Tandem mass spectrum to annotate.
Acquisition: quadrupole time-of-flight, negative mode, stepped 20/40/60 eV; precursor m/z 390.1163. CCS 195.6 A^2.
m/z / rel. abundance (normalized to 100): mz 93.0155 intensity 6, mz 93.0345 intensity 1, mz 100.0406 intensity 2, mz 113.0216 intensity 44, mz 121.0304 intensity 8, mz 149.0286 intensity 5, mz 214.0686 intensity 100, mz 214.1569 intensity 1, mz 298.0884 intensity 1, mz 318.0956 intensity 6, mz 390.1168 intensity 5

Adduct [M-H]- -> M = 390.1163 + 1.0073 = 391.1236 Da
Formula: C20H19F2NO5, +1.1 ppm, RDBE 11 (one of 127 candidates at 10 ppm).
Identify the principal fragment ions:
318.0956 C17H14F2NO3-, loss of C3H4O2
214.0686 C10H10F2NO2-, loss of C10H8O3
149.0286 C8H4FNO-, loss of C12H14FO4
113.0216 C6H3F2-, loss of C14H15NO5
Cleaved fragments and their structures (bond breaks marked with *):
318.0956 *N(Cc1cccc(F)c1F)C(=O)Cc1ccc2c(c1)OCCO2
214.0686 *N(CCC(=O)O)Cc1cccc(F)c1F
113.0216 *c1cccc(F)c1F
These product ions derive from c12cc(CC(=O)N(CCC(=O)O)Cc3cccc(F)c3F)ccc1OCCO2, molecular formula C20H19F2NO5.
